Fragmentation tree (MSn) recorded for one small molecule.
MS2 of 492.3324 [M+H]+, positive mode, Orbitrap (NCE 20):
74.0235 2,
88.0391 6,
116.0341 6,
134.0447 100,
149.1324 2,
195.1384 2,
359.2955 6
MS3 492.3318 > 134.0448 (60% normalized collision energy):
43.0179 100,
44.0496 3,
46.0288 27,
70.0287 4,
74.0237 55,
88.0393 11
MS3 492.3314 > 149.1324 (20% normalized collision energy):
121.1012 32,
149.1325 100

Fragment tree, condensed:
C28H46NO6+ -(C24H38O2)-> C4H8NO4+
C28H46NO6+ -(C17H29NO6)-> C11H17+
{"formula": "C28H45NO6", "smiles": "CC(CCC(=O)O)C1CCC2C3CCC4CC(OC(=O)C(N)CC(=O)O)CCC4(C)C3CCC12C", "name": "alpha-2,3-sialyltransferase-IN-1"}
